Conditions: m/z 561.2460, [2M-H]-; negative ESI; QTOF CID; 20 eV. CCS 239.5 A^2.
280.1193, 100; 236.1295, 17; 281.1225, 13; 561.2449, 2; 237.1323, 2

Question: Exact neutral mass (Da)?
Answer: 281.1263
Question: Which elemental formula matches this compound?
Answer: C14H19NO5
Question: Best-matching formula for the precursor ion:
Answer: C28H37N2O10-
Question: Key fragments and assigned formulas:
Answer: 280.1193 C14H18NO5-, 236.1295 C13H18NO3-
Question: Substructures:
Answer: carboxylic acid, amide, methoxy, furan
Question: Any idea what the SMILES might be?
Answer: COC1(C)CC(NC(=O)c2ccc(C(=O)O)o2)C1(C)C
